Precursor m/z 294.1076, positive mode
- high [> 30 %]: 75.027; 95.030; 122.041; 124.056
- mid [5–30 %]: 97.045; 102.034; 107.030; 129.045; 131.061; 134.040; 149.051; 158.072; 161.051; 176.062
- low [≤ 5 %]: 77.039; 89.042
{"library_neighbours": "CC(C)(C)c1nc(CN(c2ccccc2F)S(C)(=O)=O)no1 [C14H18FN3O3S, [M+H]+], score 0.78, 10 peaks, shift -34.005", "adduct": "[M+H]+", "neutral_mass": "293.0998", "candidate_formulas": "C9H19F3NO4P (-0.2 ppm), C14H16FN3OS (+1.7 ppm), C12H21FNO2PS (-3.9 ppm), C14H11N7O (-7.5 ppm); 35 CHNOPSFCl formulas within 10 ppm", "formula": "C14H16FN3OS", "fragments": "176.062 C9H7FN3+; 161.051 C9H6FN2+; 97.045 C6H6F+; 95.030 C6H4F+; 89.042 C4H9S+; 75.027 C3H7S+", "groups": "amide, thioether, benzene ring, pyrazole, aryl fluoride", "smiles": "CSC(C)CC(=O)Nc1cnn(-c2ccccc2F)c1", "instrument": "Bruker timsTOF Pro 2", "collision_energy": "60 eV", "ccs": "170.9"}
